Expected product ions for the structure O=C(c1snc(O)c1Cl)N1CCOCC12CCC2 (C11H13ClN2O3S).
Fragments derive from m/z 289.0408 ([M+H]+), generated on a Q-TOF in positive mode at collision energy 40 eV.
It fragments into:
**high** 161.942 [C4HClNO2S+]
**mid** 90.941 118.936 [C3ClOS+] 160.958 [C4H2ClN2OS+] 204.984 [C6H6ClN2O2S+]
